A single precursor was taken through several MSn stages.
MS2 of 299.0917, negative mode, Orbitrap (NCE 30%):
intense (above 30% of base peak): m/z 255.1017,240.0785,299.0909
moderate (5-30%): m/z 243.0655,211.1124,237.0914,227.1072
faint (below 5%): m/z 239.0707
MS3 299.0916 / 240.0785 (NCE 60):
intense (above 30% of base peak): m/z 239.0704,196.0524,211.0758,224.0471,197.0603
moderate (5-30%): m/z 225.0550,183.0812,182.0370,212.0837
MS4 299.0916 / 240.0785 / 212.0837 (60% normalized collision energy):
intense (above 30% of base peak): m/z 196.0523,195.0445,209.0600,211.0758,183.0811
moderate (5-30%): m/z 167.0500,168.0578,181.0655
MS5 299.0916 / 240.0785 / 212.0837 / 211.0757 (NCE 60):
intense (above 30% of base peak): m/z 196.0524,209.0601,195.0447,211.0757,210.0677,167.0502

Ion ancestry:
C17H15O5-, minus C2H3O2 gives C15H12O3-, minus CO gives C14H12O2-, minus H gives C14H11O2-
Q: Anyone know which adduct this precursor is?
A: [M-H]-
Q: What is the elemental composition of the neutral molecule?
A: C17H16O5
Q: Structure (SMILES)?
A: Cc1cc(O)c(C)c2c1Oc1c(C)c(O)cc(C)c1C(=O)O2
